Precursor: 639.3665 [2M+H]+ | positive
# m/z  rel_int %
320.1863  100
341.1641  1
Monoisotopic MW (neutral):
319.1784
Deduce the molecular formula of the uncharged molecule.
C18H25NO4
Interpreted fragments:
320.1863 C18H26NO4+
Instrument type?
Bruker timsTOF Pro 2
Collision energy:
20 eV
Collision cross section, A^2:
258.6
